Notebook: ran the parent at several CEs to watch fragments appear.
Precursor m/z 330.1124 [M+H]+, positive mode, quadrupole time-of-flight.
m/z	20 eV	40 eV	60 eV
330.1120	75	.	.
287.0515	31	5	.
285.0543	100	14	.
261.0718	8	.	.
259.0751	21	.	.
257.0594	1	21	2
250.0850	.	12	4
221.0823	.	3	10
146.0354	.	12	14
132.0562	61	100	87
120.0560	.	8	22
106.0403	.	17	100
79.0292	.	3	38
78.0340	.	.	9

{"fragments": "285.0543 C14H10ClN4O+; 259.0751 C13H12ClN4+; 257.0594 C13H10ClN4+; 221.0823 C13H9N4+; 132.0562 C7H6N3+; 120.0560 C6H6N3+", "formula": "C16H16ClN5O", "smiles": "CCNC(=O)c1cc(Cl)ccc1NCc1cn2cccnc2n1"}
